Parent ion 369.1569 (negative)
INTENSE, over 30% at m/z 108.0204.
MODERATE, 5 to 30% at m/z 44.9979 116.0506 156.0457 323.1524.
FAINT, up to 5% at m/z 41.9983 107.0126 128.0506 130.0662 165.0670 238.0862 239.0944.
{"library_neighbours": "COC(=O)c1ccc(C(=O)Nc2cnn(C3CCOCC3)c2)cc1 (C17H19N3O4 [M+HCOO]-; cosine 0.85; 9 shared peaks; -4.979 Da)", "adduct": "[M+HCOO]-", "candidate_formulas": "C9H22FN8O2P (-0.1 ppm), C18H20N4O2 (+0.2 ppm), C15H29FO2S2 (-1.9 ppm), C15H24ClF3N2 (+2.1 ppm); 18 CHNOPSFCl formulas within 5 ppm", "formula": "C18H20N4O2", "groups": "amide; benzene ring; indole; pyrazole", "smiles": "O=C(Cn1ccc2ccccc21)Nc1cnn(C2CCOCC2)c1", "instrument": "Orbitrap ID-X", "collision_energy": "NCE 60"}
